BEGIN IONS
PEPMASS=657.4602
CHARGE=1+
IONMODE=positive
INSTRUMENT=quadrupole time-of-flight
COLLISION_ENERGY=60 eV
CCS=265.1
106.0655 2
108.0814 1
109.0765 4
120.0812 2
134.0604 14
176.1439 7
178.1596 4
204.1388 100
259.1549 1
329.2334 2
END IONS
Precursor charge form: [2M+H]+
Molecular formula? C19H28N4O
Annotate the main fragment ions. 204.1388 C13H18NO+, 178.1596 C12H20N+, 176.1439 C12H18N+, 134.0604 C8H8NO+, 109.0765 C6H9N2+
How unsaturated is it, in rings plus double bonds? 8
What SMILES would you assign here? C(C)(C)(C)CNc1cccc(C(=O)NCCc2cnn(C)c2)c1C
